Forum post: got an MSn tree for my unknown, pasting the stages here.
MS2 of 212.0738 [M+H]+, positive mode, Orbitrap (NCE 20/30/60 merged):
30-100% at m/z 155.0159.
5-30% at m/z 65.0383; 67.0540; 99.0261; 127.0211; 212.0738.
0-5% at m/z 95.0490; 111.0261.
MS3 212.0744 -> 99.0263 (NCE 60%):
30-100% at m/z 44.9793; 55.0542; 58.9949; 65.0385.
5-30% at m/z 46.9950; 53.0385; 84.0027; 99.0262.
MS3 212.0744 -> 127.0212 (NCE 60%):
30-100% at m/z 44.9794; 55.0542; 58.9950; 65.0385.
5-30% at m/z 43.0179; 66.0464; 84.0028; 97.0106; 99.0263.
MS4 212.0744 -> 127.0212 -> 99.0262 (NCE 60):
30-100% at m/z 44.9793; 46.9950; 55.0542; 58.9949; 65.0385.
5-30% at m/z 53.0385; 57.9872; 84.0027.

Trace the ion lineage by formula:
C10H14NO2S+ -(C5H7NO2)-> C5H7S+
C10H14NO2S+ -(C4H7NO)-> C6H7OS+ -(CO)-> C5H7S+
- Formula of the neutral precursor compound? C10H13NO2S
- Structure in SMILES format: c1c(C(=O)O)sc2c1CN(C(C)C)C2
